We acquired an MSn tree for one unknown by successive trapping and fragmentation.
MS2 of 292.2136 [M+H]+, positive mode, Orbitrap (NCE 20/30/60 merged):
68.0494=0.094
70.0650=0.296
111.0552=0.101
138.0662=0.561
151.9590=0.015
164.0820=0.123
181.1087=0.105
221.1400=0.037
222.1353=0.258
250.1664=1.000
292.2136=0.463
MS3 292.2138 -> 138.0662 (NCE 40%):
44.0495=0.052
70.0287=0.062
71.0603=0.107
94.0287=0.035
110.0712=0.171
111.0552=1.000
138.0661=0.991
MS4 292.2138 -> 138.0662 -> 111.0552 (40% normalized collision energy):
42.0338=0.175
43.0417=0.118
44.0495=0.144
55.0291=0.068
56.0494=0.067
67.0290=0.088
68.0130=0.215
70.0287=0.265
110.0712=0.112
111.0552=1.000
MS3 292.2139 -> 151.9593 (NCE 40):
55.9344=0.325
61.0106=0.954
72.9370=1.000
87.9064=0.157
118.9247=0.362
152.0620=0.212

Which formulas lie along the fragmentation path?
C15H26N5O+ -(C9H18N2)-> C6H8N3O+ -(CHN)-> C5H7N2O+
1. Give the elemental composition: C15H25N5O
2. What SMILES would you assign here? CC(C)Oc1cc(N2CCN(C3CCNC3)CC2)ncn1
